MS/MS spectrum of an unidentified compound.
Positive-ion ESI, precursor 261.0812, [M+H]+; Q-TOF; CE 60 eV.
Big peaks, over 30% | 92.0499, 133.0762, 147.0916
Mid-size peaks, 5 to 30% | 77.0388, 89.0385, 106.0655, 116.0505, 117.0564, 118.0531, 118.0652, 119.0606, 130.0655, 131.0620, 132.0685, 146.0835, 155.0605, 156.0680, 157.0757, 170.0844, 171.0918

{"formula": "C12H12N4OS", "groups": "amide; aniline nitrogen; benzene ring", "smiles": "c1snnc1C(=O)N1CCN(C)c2ccccc21"}
